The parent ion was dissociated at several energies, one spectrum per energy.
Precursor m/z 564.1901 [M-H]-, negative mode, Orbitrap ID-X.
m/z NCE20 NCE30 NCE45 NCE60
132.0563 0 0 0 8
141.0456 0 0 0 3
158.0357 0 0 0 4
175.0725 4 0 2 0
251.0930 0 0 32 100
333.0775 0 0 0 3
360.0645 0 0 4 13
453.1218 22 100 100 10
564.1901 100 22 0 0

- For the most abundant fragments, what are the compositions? 453.1218 C25H18ClN6O-
- Formula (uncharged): C31H28ClN7O2
- Structure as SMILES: CN(C)CC=CC(=O)Nc1ccc(C(=O)Nc2cccc(Nc3ncc(Cl)c(-c4c[nH]c5ccccc45)n3)c2)cc1
- What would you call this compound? THZ1
